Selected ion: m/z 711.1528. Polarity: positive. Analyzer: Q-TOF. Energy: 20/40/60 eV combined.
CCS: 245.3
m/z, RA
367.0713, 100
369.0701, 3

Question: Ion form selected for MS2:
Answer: [2M+Na]+
Question: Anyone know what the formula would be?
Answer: C15H15F3N2O2S
